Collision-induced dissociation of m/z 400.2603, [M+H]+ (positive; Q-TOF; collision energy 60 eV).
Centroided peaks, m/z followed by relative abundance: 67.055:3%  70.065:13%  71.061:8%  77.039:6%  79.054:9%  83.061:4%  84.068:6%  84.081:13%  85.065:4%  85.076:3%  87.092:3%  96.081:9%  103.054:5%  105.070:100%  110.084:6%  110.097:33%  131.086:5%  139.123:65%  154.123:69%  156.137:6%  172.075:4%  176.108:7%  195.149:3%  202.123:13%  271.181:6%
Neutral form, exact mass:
399.2522
Base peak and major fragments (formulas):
202.123 C13H16NO+, 154.123 C9H16NO+, 139.123 C8H15N2+, 110.097 C7H12N+, 105.070 C8H9+, 96.081 C6H10N+, 84.081 C5H10N+, 70.065 C4H8N+
What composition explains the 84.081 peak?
C5H10N+
Seeing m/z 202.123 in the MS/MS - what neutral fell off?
C10H18N2O2
Peaks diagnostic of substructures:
84.081 = tetrahydropyridinium (piperidine type); 77.039 = phenyl
Formula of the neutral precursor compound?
C23H33N3O3
functional_groups:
amide, lactam, tertiary amine, benzene ring, piperazine
Name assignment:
3-{4-[2-(4-methylphenyl)acetyl]piperazin-1-yl}-1-(oxan-4-yl)piperidin-2-one
What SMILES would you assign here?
Cc1ccc(CC(=O)N2CCN(C3CCCN(C4CCOCC4)C3=O)CC2)cc1
